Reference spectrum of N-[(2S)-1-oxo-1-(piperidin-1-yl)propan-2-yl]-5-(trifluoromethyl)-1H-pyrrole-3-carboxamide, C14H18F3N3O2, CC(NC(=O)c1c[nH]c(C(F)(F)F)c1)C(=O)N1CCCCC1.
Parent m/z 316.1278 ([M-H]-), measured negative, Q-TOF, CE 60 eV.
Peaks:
S >30%: [133.015 / 134.023]
M 5-30%: [161.009 / 114.017 / 74.003 / 159.018]
W <5%: [94.009 / 203.045 / 68.995 / 160.038]
